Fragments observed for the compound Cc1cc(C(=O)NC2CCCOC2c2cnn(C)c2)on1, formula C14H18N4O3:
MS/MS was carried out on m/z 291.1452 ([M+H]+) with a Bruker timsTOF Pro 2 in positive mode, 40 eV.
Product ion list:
s [over 30%]: 95.061 137.072 165.103 | m [5 to 30%]: 82.029 83.049 83.060 109.077 110.024 121.077 123.056 140.028 194.075
